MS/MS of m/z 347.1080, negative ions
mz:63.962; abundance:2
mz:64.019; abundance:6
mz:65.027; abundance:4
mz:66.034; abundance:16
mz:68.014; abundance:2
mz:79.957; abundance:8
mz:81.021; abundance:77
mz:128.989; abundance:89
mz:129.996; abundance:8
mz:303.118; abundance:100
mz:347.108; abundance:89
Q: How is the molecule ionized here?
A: [M-H]-
Q: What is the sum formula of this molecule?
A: C17H20N2O4S
Q: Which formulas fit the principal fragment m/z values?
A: 303.118 C16H19N2O2S-; 128.989 C4H3NO2S-; 81.021 C4H3NO-
Q: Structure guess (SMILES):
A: CC(C1CC1)N(Cc1ccccc1)S(=O)(=O)c1c[nH]c(C(=O)O)c1
Q: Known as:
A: 4-[benzyl(1-cyclopropylethyl)sulfamoyl]-1H-pyrrole-2-carboxylic acid
Q: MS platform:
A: Orbitrap ID-X
Q: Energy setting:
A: merged NCE 20/30/60
